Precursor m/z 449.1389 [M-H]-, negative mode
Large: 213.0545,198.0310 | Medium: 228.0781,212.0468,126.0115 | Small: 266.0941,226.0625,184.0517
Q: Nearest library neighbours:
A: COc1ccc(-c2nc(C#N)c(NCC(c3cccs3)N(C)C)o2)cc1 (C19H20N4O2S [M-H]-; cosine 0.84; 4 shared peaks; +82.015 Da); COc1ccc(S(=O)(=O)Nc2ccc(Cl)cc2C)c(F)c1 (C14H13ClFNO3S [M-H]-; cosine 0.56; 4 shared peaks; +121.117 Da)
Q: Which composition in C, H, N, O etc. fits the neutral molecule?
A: C24H23ClN4O3
Q: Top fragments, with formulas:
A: 228.0781 C12H10N3O2-; 226.0625 C12H8N3O2-; 212.0468 C11H6N3O2-; 184.0517 C10H6N3O-; 126.0115 C6H5ClN-
Q: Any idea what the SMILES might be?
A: COc1cc2ncc(C#N)c(N3CCC(C(=O)Nc4cccc(Cl)c4)CC3)c2cc1OC
Q: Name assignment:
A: N-(3-CHLOROPHENYL)-1-(3-CYANO-6,7-DIMETHOXYQUINOLIN-4-YL)PIPERIDINE-4-CARBOXAMIDE
Q: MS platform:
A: Orbitrap ID-X
Q: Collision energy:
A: 60% (normalized)
